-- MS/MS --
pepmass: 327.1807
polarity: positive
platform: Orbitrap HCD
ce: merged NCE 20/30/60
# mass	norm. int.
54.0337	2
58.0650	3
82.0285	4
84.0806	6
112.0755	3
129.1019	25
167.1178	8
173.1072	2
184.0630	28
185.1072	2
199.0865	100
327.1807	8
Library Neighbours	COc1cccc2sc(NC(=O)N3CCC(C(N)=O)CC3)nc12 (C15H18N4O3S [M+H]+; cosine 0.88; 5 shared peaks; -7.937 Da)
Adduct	[M+H]+
Formula	C18H22N4O2
Diagnostic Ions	84.0806 = tetrahydropyridinium (piperidine type)
Name	N1-(2-ethylquinolin-4-yl)piperidine-1,3-dicarboxamide
Smiles	CCc1cc(NC(=O)N2CCCC(C(N)=O)C2)c2ccccc2n1
